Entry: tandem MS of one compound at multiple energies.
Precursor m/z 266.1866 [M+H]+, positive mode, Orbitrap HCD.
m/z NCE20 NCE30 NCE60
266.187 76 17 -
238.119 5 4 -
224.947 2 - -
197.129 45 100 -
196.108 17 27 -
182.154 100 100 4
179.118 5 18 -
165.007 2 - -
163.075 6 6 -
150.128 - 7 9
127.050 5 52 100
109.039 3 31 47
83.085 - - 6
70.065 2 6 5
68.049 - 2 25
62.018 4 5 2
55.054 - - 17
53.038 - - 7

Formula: C14H23N3O2
Smiles: CCC(CC)n1nc(C(=O)N2CC(C)(O)C2)cc1C
